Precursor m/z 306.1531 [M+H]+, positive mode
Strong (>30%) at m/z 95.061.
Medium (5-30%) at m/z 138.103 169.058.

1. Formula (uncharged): C15H17F2N5
2. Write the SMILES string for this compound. C(C)(NCc1cnn(C)c1)c1nc2ccccc2n1C(F)F
3. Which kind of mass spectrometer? Bruker timsTOF Pro 2
4. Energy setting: 20 eV
5. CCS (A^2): 164.4
